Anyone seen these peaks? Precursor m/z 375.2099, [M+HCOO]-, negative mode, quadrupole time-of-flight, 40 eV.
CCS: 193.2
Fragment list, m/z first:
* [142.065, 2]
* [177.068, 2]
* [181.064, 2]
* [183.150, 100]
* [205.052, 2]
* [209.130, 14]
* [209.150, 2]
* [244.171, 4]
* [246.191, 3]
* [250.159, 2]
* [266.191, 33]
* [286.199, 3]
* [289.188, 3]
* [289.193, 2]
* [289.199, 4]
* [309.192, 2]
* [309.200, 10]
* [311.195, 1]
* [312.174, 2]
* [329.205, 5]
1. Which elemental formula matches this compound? C17H28F2N2O2
2. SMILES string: NC(=O)CN(CCC1CCCCC1)C(=O)C1CCCC(F)(F)C1
